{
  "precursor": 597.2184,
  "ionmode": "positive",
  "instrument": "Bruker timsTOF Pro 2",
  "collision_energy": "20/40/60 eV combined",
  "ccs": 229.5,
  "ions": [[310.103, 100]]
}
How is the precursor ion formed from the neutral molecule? [2M+Na]+
So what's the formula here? C14H16F3NO2
